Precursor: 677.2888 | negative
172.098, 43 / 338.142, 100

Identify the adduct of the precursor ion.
[2M-H]-
Neutral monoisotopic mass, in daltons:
339.1482
What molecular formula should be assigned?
C17H22FNO5
Identify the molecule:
3-[2-(3-fluoro-4-methoxyphenyl)acetamido]-2-(oxan-4-yl)propanoic acid
Structure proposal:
C(=O)(Cc1ccc(OC)c(F)c1)NCC(C(=O)O)C1CCOCC1
Which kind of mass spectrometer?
Bruker timsTOF Pro 2
Energy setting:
40 eV
Collision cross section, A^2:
249.3
